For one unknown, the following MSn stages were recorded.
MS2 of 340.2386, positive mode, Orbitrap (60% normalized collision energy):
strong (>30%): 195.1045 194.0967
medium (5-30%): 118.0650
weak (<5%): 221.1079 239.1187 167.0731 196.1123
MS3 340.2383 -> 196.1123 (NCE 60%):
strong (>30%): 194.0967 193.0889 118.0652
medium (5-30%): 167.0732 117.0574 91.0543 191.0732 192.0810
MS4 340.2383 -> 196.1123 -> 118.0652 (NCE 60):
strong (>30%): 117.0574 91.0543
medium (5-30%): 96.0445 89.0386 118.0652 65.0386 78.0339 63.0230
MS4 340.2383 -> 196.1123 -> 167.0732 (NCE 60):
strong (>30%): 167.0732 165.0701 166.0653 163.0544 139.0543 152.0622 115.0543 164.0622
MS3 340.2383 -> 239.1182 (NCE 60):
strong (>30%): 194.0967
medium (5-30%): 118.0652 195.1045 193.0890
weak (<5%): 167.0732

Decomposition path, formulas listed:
C21H30N3O+ -(C7H16N2O)-> C14H14N+ -(C6H6)-> C8H8N+
C21H30N3O+ -(C7H16N2O)-> C14H14N+ -(C2H5)-> C12H9N+
C21H30N3O+ -(C6H15N)-> C15H15N2O+
{"adduct": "[M+H]+", "formula": "C21H29N3O", "name": "disopyramide", "smiles": "c1ccccc1C(CCN(C(C)C)C(C)C)(C(N)=O)c1ccccn1"}
